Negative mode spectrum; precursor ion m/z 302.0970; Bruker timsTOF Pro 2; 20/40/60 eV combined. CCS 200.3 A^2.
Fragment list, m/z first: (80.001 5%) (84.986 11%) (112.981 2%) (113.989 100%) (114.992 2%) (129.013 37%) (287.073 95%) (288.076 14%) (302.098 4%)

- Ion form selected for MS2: [M-H]-
- Empirical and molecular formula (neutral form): C15H17N3O2S
- Which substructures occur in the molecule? methoxy; urea; benzene ring; thiazole
- Please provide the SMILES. COc1cnc(NC(=O)NC2CCc3ccccc3C2)s1
- Name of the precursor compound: 3-(5-methoxy-1,3-thiazol-2-yl)-1-(1,2,3,4-tetrahydronaphthalen-2-yl)urea
